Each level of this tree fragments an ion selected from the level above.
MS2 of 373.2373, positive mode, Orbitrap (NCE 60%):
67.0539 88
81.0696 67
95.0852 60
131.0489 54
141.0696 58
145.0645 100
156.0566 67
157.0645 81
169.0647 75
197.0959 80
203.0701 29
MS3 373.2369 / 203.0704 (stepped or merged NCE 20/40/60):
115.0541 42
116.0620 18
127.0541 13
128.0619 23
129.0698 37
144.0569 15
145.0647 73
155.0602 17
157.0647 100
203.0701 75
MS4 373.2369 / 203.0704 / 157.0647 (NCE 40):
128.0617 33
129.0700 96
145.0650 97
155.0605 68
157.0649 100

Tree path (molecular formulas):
C23H33O4+, minus C11H22O gives C12H11O3+, minus CH2O2 gives C11H9O+
adduct: [M+H-H2O]+
formula: C23H34O5
smiles: CCCCCC(O)CCC1C(O)CC2Cc3c(cccc3OCC(=O)O)CC21
name: Treprostinil
